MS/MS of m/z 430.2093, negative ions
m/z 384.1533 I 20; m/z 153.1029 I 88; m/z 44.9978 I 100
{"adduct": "[M+HCOO]-", "formula": "C20H27N5O3", "fragments": "153.1029 C8H13N2O-", "rdbe": "10", "instrument": "Orbitrap ID-X", "collision_energy": "NCE 20%"}
